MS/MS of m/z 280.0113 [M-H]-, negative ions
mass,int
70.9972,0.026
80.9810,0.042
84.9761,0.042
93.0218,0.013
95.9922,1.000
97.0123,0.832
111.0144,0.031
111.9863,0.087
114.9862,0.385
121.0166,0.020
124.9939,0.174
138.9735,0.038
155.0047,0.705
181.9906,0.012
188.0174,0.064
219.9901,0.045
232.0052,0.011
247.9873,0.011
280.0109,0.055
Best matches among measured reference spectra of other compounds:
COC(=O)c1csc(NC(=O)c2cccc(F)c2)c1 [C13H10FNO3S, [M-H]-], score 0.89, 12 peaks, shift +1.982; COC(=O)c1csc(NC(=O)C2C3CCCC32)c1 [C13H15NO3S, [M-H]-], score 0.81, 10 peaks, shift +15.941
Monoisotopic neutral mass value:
281.0180
Formula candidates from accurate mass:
C12H11NO3S2 (+1.9 ppm), C9H10ClF2N3OS (-5.5 ppm), C10H8N3O5P (-5.6 ppm), C10H8FN5S2 (-6.9 ppm), C8H11NO8S (-7.0 ppm); 43 CHNOPSFCl formulas within 10 ppm
Which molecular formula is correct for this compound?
C12H11NO3S2
Major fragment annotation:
155.0047 C6H5NO2S-; 124.9939 C5H3NOS-; 111.9863 C4H2NOS-; 97.0123 C5H5S-; 95.9922 C4H2NS-
Enter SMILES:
COC(=O)c1csc(NC(=O)c2cscc2C)c1
Instrument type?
Bruker timsTOF Pro 2
Collision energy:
40 eV
Collision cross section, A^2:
163.4
